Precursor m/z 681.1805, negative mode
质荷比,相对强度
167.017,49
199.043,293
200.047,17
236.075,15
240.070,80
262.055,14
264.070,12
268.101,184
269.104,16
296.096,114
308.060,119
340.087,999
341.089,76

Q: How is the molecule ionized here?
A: [2M-H]-
Q: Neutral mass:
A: 341.0933
Q: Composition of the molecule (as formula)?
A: C15H19NO6S
Q: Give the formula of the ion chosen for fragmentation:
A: C30H37N2O12S2-
Q: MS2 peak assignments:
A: 340.087 C15H18NO6S-; 268.101 C13H18NO3S-; 199.043 C9H11O3S-
Q: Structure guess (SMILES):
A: COCCS(=O)(=O)c1ccc(C(=O)N2CCCC2C(=O)O)cc1
Q: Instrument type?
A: Bruker timsTOF Pro 2
Q: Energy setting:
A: 40 eV
Q: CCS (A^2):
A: 240.7
